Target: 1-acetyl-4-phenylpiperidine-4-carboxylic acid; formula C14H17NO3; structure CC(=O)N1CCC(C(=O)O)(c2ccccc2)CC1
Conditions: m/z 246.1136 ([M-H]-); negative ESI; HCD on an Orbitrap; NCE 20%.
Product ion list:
30-100%: [200.1078	202.1235]
5-30%: [72.0453]
0-5%: [41.0031	58.0296	156.0818	160.1131	246.1133]
